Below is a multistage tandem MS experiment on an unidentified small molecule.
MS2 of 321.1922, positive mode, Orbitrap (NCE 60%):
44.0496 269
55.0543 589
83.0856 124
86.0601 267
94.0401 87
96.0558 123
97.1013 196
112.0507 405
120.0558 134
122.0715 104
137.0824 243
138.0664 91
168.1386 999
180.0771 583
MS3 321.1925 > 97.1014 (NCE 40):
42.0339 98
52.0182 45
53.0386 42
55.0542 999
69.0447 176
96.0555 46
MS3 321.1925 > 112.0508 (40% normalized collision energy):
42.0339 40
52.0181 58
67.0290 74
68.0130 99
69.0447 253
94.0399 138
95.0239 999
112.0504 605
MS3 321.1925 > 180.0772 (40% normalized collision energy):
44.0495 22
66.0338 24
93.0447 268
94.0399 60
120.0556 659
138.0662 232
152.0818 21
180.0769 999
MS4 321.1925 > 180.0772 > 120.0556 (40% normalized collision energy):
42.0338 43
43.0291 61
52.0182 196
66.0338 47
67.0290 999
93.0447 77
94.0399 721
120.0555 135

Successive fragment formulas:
C16H25N4O3+ -(C9H12N4O3)-> C7H13+
C16H25N4O3+ -(C12H19NO2)-> C4H6N3O+
C16H25N4O3+ -(C8H15NO)-> C8H10N3O2+ -(C2H4O2)-> C6H6N3+
- Which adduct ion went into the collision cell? [M+H]+
- Neutral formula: C16H24N4O3
- Structure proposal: COC(=O)c1nccc(NCCNC(=O)CC2CCCCC2)n1
